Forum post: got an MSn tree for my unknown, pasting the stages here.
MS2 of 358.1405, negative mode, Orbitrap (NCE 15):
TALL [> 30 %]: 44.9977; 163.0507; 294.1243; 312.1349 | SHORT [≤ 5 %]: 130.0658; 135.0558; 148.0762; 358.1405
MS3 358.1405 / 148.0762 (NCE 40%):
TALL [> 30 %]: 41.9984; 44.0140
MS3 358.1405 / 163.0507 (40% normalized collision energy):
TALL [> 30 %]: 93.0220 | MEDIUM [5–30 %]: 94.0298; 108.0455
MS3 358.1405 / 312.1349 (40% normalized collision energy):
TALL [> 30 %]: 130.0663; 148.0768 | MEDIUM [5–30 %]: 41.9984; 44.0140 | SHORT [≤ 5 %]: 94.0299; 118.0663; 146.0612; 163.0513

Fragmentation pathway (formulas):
C18H20N3O5-, minus C9H10N2O4 gives C9H10NO-
C18H20N3O5-, minus C10H13NO3 gives C8H7N2O2-
C18H20N3O5-, minus CH2O2 gives C17H18N3O3-
Q: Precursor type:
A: [M+HCOO]-
Q: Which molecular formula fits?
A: C17H19N3O3
Q: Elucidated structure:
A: COc1cc(CNC(=O)NC2c3ccccc3CC2O)ccn1
